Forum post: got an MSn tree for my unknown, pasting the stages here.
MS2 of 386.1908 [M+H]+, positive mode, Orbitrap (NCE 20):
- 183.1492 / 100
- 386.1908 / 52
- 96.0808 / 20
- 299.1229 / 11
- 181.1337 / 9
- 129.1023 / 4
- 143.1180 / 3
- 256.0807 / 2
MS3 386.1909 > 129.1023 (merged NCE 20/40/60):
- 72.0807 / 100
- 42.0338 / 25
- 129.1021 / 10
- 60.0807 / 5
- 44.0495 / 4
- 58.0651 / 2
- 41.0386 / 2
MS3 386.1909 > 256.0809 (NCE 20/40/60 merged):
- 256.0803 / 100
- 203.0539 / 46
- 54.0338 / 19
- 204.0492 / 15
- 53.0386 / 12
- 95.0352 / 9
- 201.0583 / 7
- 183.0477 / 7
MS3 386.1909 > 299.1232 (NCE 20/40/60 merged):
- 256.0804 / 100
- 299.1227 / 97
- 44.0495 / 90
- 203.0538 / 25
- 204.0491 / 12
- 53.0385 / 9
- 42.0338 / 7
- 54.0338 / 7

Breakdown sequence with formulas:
C16H23F3N7O+ -(C10H10F3N5)-> C6H13N2O+
C16H23F3N7O+ -(C6H14N2O)-> C10H9F3N5+
C16H23F3N7O+ -(C4H9NO)-> C12H14F3N6+
Elemental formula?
C16H22F3N7O
Structure, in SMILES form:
CCCNC(=O)CN1CCC(Nc2cc(C(F)(F)F)nc3ncnn23)CC1
